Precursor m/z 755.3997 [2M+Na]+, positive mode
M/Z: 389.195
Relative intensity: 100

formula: C21H26N4O2
fragments: 389.195 C21H26N4NaO2+
instrument: Bruker timsTOF Pro 2
collision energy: 20/40/60 eV combined
ccs: 270.7
